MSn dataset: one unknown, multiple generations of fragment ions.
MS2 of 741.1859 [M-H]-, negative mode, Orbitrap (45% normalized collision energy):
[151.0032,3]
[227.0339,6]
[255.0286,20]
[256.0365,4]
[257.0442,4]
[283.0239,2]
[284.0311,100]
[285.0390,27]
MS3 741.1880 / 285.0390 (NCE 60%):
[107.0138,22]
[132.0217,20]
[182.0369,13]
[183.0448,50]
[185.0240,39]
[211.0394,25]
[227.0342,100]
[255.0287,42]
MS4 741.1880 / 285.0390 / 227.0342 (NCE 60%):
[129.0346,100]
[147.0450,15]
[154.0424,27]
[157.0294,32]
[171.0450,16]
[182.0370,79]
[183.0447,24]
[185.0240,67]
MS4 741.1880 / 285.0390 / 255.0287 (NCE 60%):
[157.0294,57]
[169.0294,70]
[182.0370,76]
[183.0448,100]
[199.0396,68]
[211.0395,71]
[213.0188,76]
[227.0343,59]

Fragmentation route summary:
C32H37O20-, minus C17H28O14 gives C15H9O6-, minus C2H2O2 gives C13H7O4-
C32H37O20-, minus C17H28O14 gives C15H9O6-, minus CH2O gives C14H7O5-
{"formula": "C32H38O20", "class": "Flavonoids / Flavonoid glycosides", "smiles": "O=c1c(OC2OC(CO)C(O)C(OC3OC(CO)C(O)C(O)C3OC3OCC(O)C(O)C3O)C2O)c(-c2ccc(O)cc2)oc2cc(O)cc(O)c12"}
